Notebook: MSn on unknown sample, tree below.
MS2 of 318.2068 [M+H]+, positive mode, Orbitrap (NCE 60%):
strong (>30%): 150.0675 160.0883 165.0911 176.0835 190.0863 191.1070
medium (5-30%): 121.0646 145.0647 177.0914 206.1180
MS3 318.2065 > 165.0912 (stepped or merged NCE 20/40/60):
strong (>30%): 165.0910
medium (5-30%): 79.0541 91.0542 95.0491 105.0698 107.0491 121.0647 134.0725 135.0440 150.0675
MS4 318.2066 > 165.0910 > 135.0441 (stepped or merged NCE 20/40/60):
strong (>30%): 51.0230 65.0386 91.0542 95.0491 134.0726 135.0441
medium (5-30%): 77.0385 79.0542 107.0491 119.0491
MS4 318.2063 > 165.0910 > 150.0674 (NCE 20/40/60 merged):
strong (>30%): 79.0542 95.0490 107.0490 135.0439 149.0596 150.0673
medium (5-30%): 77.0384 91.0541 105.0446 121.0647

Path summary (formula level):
C19H28NO3+ -(C9H15NO)-> C10H13O2+ -(C2H6)-> C8H7O2+
C19H28NO3+ -(C9H15NO)-> C10H13O2+ -(CH3)-> C9H10O2+
1. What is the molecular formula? C19H27NO3
2. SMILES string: COc1cc2c(cc1OC)C1CC(=O)C(CC(C)C)CN1CC2
3. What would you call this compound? Tetrabenazine
